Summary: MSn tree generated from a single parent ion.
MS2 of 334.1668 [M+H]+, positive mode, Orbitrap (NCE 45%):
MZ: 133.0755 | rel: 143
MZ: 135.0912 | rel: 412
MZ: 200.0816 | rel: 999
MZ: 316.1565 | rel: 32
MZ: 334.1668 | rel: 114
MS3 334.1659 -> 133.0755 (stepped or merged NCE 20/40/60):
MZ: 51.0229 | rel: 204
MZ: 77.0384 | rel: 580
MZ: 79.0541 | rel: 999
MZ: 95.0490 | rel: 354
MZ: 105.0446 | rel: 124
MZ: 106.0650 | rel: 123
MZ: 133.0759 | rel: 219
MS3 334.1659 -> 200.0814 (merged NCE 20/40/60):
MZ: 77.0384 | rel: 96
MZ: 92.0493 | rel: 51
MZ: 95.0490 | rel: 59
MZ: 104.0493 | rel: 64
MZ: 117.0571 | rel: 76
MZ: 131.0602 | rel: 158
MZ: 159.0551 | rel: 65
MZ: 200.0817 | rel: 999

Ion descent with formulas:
C19H20N5O+ -(C11H11N3O)-> C8H9N2+
C19H20N5O+ -(C8H10N2)-> C11H10N3O+
FORMULA	C19H19N5O
SMILES	Cc1cc(NC(=O)c2ncnc3c2CCCC3)n(-c2ccccc2)n1
